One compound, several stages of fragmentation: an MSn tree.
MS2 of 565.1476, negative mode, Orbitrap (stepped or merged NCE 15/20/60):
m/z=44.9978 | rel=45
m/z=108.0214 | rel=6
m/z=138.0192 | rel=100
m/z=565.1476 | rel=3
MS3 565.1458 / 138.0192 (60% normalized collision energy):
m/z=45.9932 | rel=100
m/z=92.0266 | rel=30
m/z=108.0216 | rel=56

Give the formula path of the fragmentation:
C28H25N2O11-, minus C22H21NO8 gives C6H4NO3-
What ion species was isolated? [M+HCOO]-
Determine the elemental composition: C27H24N2O9
Can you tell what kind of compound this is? Organoheterocyclic compounds / Benzodioxoles
SMILES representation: O=C(Oc1ccc([N+](=O)[O-])cc1)N1CCC(C(O)(c2ccc3c(c2)OCO3)c2ccc3c(c2)OCO3)CC1
